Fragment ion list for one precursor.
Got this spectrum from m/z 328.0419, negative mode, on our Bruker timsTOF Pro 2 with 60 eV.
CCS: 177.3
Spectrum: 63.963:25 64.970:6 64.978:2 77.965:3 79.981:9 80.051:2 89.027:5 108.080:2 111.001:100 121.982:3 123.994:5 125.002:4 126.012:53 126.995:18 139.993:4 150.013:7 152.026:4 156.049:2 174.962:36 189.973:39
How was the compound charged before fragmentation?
[M-H]-
Which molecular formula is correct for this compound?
C14H16ClNO4S
In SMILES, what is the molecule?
O=C(O)c1ccc(S(=O)(=O)NC2CCCC3CC32)c(Cl)c1
Annotated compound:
rac-4-{[(1R,6S)-bicyclo[4.1.0]heptan-2-yl]sulfamoyl}-3-chlorobenzoic acid
